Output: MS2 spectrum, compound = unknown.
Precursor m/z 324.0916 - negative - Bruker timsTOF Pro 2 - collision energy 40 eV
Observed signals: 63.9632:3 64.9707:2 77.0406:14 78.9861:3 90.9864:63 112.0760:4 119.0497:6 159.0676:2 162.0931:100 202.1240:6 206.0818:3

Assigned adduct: [M-H]-. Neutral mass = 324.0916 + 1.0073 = 325.0989 Da.
Got 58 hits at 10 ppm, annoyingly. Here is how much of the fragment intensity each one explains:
C15H19NO5S +1.5 ppm, 100%
C10H20ClN5O3S +4.1 ppm, 99%
C13H16FN5O2S -6.1 ppm, 100%
Equal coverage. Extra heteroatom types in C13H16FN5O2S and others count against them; C15H19NO5S stands (+1.5 ppm, RDBE 7).
Main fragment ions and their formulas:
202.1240 C13H16NO-, loss of C2H2O4S
162.0931 C10H12NO-, loss of C5H6O4S
112.0760 C6H10NO-, loss of C9H8O4S
90.9864 C2H3O2S-, loss of C13H15NO3
77.0406 C6H5-, loss of C9H13NO5S
Conclusion: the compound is C1CS(=O)(=O)CC1N(CCC)C(=O)c1cccc(C(=O)O)c1, formula C15H19NO5S.
